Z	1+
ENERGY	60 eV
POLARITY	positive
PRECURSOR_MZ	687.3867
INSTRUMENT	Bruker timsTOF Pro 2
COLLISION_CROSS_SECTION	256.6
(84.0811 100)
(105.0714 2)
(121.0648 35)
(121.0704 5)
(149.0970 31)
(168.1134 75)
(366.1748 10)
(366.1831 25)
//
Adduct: [2M+H]+
Neutral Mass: 343.1896
Formula: C19H25N3O3
Fragments: 168.1134 C8H14N3O+; 149.0970 C10H13O+; 121.0648 C8H9O+; 84.0811 C5H10N+
Diagnostic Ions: 121.0648 = methoxybenzyl; 84.0811 = tetrahydropyridinium (piperidine type)
Smiles: C(C)(Cc1ccc(OC)cc1)C(=O)N1CCCCC1c1noc(C)n1
